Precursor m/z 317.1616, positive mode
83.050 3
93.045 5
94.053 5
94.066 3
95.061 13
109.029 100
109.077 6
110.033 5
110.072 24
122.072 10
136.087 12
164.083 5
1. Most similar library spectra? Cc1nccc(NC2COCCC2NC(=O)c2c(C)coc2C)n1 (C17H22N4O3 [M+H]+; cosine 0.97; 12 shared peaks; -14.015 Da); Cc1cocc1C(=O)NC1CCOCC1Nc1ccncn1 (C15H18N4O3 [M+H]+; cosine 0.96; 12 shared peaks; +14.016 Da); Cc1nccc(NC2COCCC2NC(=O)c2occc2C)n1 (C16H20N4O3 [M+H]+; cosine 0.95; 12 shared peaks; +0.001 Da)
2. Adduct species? [M+H]+
3. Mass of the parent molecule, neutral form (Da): 316.1535
4. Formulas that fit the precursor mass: C16H20N4O3 (+2.5 ppm), C13H26F2O4S (+7.4 ppm), C16H23ClF2N2 (+8.0 ppm), C13H24N4O3S (-8.2 ppm); 36 CHNOPSFCl formulas within 10 ppm
5. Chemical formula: C16H20N4O3
6. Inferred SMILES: c1(NC2COCCC2NC(=O)c2ccoc2C)ccnc(C)n1
7. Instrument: Bruker timsTOF Pro 2
8. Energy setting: 60 eV
9. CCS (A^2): 177.7
